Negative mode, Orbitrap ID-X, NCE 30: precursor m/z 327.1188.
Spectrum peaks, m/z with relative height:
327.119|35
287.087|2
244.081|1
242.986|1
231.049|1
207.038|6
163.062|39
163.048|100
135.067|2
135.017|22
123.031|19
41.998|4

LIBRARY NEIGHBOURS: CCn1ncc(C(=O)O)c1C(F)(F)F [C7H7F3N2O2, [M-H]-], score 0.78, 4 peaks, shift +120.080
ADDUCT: [M-H]-
NEUTRAL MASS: 328.1259
FORMULA: C13H15F3N6O
PRECURSOR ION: C13H14F3N6O-
FRAGMENTS: 163.062 C7H7N4O-, 163.048 C6H6F3N2-, 135.017 C4H2F3N2-, 123.031 C4H3N4O-, 41.998 CNO-
DIAGNOSTIC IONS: 41.998 = cyanate
GROUPS: amide; pyrazole; trifluoromethyl
SMILES: CCn1cc(C(=O)Nc2nnc(C)n2C2CC2)c(C(F)(F)F)n1
